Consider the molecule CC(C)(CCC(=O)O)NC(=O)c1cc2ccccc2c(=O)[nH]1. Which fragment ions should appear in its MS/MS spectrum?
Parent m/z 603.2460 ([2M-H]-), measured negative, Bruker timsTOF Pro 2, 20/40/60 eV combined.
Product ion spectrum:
144.0459:18 187.0516:6 239.1194:9 257.1305:10 283.1097:13 301.1201:100
